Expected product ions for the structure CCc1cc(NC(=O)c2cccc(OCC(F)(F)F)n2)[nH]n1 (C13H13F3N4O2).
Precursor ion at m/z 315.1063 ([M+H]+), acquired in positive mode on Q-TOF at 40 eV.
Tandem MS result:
93.021	360
128.031	29
149.021	21
176.033	999
194.043	74
297.096	418
CCS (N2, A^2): 168.8
